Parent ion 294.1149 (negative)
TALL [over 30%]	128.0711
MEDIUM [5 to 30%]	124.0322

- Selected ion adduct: [M-H]-
- Mass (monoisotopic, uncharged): 295.1220
- Which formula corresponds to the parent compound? C15H18FNO4
- Which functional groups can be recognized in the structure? carboxylic acid, amide, methoxy, benzene ring, pyrrolidine, aryl fluoride
- Proposed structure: COc1ccc(CC(=O)N2CCC(C)(C(=O)O)C2)cc1F
- Instrument: Bruker timsTOF Pro 2
- Energy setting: 40 eV
- Collision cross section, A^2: 176.3
